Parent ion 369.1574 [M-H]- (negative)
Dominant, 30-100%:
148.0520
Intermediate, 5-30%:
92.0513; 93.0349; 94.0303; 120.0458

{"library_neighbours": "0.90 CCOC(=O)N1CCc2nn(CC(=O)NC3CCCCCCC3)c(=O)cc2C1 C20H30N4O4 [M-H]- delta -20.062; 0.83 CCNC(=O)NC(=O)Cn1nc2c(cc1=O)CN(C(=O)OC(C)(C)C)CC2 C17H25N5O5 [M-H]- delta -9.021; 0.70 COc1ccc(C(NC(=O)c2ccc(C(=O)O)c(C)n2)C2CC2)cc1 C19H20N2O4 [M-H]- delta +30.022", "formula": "C19H22N4O4", "precursor_ion": "C19H21N4O4-", "rdbe": "11", "smiles": "CCOC(=O)N1CCc2nn(CC(=O)NCc3ccccc3)c(=O)cc2C1", "instrument": "Bruker timsTOF Pro 2", "collision_energy": "60 eV", "ccs": "196.5"}
